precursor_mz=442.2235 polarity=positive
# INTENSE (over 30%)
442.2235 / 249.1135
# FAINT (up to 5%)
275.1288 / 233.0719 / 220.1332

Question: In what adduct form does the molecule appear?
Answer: [M+H]+
Question: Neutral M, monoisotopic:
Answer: 441.2165
Question: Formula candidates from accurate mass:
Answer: C26H27N5O2 (-0.6 ppm), C16H33FN5O6P (+2.2 ppm), C21H30F3N5S (-2.7 ppm), C20H38Cl2FN3S (+3.3 ppm), C21H35F4NS2 (+3.4 ppm); 53 CHNOPSFCl formulas within 5 ppm
Question: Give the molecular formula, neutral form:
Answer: C26H27N5O2
Question: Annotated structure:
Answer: c12ccccc1nc(-c1cccnc1)nc2N1CCN(CC(O)COc2ccccc2)CC1
Question: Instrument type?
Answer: Orbitrap ID-X
Question: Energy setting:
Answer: NCE 20%
